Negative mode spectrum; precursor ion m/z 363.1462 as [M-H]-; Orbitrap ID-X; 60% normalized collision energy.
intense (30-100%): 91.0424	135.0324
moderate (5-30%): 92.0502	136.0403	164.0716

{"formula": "C20H20N4O3", "smiles": "CCOC(=O)c1ccc(NC(=O)NCc2ccc(-n3cccn3)cc2)cc1"}
